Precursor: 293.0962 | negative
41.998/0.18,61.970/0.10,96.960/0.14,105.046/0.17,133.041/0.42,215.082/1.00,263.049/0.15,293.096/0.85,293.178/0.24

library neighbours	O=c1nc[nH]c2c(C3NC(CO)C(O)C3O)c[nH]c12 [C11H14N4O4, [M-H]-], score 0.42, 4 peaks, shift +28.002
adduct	[M-H]-
neutral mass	294.1038
formula	C14H18N2O3S
diagnostic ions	41.998 = cyanate
smiles	CC1CC1C(=O)Nc1ccc(C(=O)N=S(C)(C)=O)cc1
name	N-[dimethyl(oxo)-lambda6-sulfanylidene]-4-(2-methylcyclopropaneamido)benzamide
instrument	Orbitrap ID-X, MSn scans merged into one pseudo-MS2
collision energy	merged NCE 20/30/40/60
